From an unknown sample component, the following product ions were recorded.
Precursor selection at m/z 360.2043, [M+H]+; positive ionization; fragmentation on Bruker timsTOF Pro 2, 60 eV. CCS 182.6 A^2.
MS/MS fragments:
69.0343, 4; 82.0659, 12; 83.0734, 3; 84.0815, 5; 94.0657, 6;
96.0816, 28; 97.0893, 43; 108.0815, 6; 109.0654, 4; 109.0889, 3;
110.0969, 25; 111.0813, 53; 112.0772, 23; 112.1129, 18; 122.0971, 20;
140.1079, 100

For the [M+H]+ case the neutral comes to 360.2043 - 1.0073 = 359.1970 Da.
formula_candidates=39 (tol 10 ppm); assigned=C18H25N5O3; error=+3.6 ppm; rdbe=9
Identify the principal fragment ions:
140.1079 C8H14NO+, loss of C10H12N4O2
122.0971 C8H12N+, loss of C10H14N4O3
112.1129 C7H14N+, loss of C11H12N4O3
112.0772 C6H10NO+, loss of C12H16N4O2
111.0813 C7H11O+, loss of C11H15N5O2
110.0969 C7H12N+, loss of C11H14N4O3
97.0893 C6H11N+, loss of C12H15N4O3
96.0816 C6H10N+, loss of C12H16N4O3
82.0659 C5H8N+, loss of C13H18N4O3
Candidate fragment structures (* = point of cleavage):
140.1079 *CN1CCCC2OCCC21
111.0813 *CCCC1OCCC1*
In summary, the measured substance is Cc1nc(C#N)c(N2CCN(C(=O)CN3CCCC4OCCC43)CC2)o1, of composition C18H25N5O3.
